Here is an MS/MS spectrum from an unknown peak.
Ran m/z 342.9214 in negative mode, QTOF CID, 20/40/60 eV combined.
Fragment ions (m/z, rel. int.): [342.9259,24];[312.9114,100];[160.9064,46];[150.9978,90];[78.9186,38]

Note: [M-H]- assumed; M = 342.9214 + 1.0073 = 343.9287 Da.
The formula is C11H9BrN2O2S2 (-0.6 ppm, RDBE 8).
Identify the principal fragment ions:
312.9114 C10H6BrN2OS2-, loss of formaldehyde (CH2O)
160.9064 C4H2BrS-, loss of C7H6N2O2S
150.9978 C6H3N2OS-, loss of C5H5BrOS
78.9186 Br-, loss of C11H8N2O2S2; bromide
Conclusion: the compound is C1Cc2nc(NC(=O)c3sccc3Br)sc2CO1, formula C11H9BrN2O2S2.
